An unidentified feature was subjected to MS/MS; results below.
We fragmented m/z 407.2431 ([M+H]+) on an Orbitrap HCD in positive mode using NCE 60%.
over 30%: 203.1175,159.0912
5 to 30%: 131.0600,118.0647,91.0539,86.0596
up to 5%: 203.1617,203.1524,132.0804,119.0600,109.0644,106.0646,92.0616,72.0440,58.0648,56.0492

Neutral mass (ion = [M+H]+): 407.2431 - 1.0073 = 406.2358 Da.
Got 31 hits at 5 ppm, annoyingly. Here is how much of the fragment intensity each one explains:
C19H31ClN8 -0.5 ppm, 88%
C17H27FN10O +1.2 ppm, 99%
C24H30N4O2 -2.6 ppm, 99%
C15H32FN8O2P -2.9 ppm, 74%
C11H29F3N10O3 -4.4 ppm, 64%
Tie-break: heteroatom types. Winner C24H30N4O2 (-2.6 ppm, RDBE 12); runner-up C17H27FN10O needs more element kinds.
Breaking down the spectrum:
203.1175 C12H15N2O+, loss of C12H16N2O
159.0912 C10H11N2+, loss of C14H20N2O2
131.0600 C8H7N2+, loss of C16H24N2O2
118.0647 C8H8N+, loss of C16H23N3O2
91.0539 C7H7+, loss of C17H24N4O2
86.0596 C4H8NO+, loss of C20H23N3O
ID: Cc1ccc(N=C(C(=Nc2ccc(C)cc2)N2CCOCC2)N2CCOCC2)cc1  FORMULA: C24H30N4O2
